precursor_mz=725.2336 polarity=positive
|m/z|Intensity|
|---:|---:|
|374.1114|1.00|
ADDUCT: [2M+Na]+
NEUTRAL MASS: 351.1219
FORMULA: C19H17N3O4
FRAGMENTS: 374.1114 C19H17N3NaO4+
INSTRUMENT: Bruker timsTOF Pro 2
COLLISION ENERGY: 20 eV
CCS: 266.5
